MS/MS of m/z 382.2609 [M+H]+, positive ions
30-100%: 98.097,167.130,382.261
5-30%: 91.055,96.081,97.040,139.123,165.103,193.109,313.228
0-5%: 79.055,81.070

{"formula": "C22H31N5O", "fragments": "313.228 C20H29N2O+; 167.130 C8H15N4+; 165.103 C9H13N2O+; 98.097 C6H12N+; 97.040 C4H5N2O+", "diagnostic_ions": "91.055 = benzyl/tropylium", "smiles": "O=C(NCC1(Cc2ccccc2)CCCC1)N1CCC(Cn2ccnn2)CC1", "instrument": "Bruker timsTOF Pro 2", "collision_energy": "stepped 20/40/60 eV", "ccs": "187.9"}
